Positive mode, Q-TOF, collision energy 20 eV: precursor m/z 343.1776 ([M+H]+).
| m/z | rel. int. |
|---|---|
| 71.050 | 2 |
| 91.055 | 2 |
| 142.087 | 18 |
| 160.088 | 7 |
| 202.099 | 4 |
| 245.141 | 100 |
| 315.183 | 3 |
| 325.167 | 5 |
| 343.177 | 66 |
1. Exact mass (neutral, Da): 342.1692
2. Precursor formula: C18H23N4O3+
3. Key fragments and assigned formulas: 325.167 C18H21N4O2+; 245.141 C13H17N4O+; 202.099 C11H12N3O+; 160.088 C9H10N3+; 142.087 C7H12NO2+
4. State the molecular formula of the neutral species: C18H22N4O3
5. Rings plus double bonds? 10
6. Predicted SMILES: O=C(C1CCCO1)N1CCOCC1c1ncn(Cc2ccccc2)n1
